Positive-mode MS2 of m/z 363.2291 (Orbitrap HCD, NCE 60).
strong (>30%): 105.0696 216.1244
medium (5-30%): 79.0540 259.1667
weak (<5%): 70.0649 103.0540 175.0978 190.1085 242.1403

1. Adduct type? [M+H]+
2. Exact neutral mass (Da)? 362.2219
3. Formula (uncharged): C21H26N6
4. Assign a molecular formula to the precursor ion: C21H27N6+
5. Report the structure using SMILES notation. Cc1cc(C)n(-c2cc(N3CCN(C(C)c4ccccc4)CC3)ncn2)n1
